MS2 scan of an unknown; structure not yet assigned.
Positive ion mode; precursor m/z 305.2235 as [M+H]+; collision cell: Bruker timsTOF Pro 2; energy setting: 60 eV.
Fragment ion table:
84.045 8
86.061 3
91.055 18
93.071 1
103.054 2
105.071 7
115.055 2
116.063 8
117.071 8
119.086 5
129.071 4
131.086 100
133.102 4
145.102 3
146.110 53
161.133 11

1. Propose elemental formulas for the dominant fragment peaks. 161.133 C12H17+, 146.110 C11H14+, 131.086 C10H11+, 117.071 C9H9+, 116.063 C9H8+, 105.071 C8H9+, 91.055 C7H7+, 84.045 C4H6NO+
2. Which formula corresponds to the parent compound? C18H28N2O2
3. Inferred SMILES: N(C(=O)CC1CNCCO1)C(C)c1ccc(C(C)(C)C)cc1
